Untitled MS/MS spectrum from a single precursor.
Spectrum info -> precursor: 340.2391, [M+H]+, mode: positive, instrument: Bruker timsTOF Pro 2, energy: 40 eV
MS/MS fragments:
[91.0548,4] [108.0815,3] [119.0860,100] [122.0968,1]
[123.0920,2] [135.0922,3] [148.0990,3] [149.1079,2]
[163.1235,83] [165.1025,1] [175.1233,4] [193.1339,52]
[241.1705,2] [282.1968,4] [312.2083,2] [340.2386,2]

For [M+H]+ the neutral molecule weighs 340.2391 - 1.0073 = 339.2318.
Exam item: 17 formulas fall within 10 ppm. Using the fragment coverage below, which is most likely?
C18H30FN3O2 -1.1 ppm, 97%
C21H29N3O +2.2 ppm, 99%
C14H26FN9 +6.8 ppm, 78%
C18H33N3OS -7.7 ppm, 96%
C21H29N3O accounts for the largest share of fragment intensity and is selected (+2.2 ppm, RDBE 9).
Fragment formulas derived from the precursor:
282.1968 C18H24N3+, loss of C3H6O
193.1339 C11H17N2O+, loss of C10H13N
175.1233 C11H15N2+, loss of C10H15NO
163.1235 C10H15N2+, loss of C11H15NO
148.0990 C9H12N2+, loss of C12H18NO
119.0860 C9H11+, loss of C12H19N3O
91.0548 C7H7+, loss of C14H23N3O; benzyl/tropylium
Cleavage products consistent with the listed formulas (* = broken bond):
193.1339 *Cc1c(C2(*)CCOCC2)ncn1CC
119.0860 *Cc1cc(C)ccc1C
The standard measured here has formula C21H29N3O and structure CCn1cnc2c1CCN(Cc1cc(C)ccc1C)C21CCOCC1.
